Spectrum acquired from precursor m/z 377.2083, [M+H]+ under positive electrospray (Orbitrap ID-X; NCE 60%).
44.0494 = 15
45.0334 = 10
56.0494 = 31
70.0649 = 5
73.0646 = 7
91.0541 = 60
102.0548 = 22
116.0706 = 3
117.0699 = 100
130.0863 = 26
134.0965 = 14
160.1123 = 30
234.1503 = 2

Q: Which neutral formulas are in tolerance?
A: C21H24N6O (-0.4 ppm), C23H27F3O (-1.0 ppm), C13H28N8O3S (+1.4 ppm), C20H34ClFOS (+1.9 ppm), C20H28N2O5 (+3.2 ppm); 31 CHNOPSFCl formulas within 5 ppm
Q: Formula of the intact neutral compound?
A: C20H28N2O5
Q: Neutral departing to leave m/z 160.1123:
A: C9H15NO5
Q: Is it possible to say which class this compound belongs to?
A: Carboxylic acids and derivatives / Amino acids, peptides, and analogues
Q: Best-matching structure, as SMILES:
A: CCOC(=O)C(CCc1ccccc1)NC(C)C(=O)N1CCCC1C(=O)O
Q: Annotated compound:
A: enalapril
